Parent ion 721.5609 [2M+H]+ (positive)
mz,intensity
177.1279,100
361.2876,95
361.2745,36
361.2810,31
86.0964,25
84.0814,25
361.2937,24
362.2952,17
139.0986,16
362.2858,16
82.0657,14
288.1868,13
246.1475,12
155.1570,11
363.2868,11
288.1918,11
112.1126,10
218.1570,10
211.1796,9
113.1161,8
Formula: C22H36N2O2
Fragments: 177.1279 C12H17O+; 86.0964 C5H12N+; 84.0814 C5H10N+
Smiles: CCN(CC)C1CCN(C(=O)C(C)Oc2cccc(C(C)(C)C)c2)CC1
Instrument: Bruker timsTOF Pro 2
Collision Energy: 60 eV
Ccs: 283.3
